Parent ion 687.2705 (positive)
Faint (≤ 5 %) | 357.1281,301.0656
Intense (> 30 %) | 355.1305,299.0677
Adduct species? [2M+Na]+
Neutral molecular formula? C17H21ClN4O
Instrument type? Bruker timsTOF Pro 2
Collision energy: 60 eV
CCS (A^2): 280.2
